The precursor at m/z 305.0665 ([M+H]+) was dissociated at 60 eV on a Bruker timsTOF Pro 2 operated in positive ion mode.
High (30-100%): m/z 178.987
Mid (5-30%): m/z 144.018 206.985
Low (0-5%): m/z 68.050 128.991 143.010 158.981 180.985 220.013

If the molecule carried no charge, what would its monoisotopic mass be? 304.0590. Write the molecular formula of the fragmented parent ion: C13H13ClF3N2O+. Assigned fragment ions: 178.987 C7H3ClF3+; 144.018 C7H3F3+; 143.010 C7H2F3+. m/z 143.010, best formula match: C7H2F3+. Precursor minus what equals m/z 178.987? C6H10N2O. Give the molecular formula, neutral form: C13H12ClF3N2O. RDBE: 7. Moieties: amide; nitrile; benzene ring; trifluoromethyl; aryl chloride. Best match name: 3-chloro-N-(1-cyanopropan-2-yl)-N-methyl-5-(trifluoromethyl)benzamide. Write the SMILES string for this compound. CC(CC#N)N(C)C(=O)c1cc(Cl)cc(C(F)(F)F)c1.
